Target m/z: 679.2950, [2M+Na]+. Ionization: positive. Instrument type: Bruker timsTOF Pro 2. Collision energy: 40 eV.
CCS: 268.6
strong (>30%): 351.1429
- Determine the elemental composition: C17H20N4O3
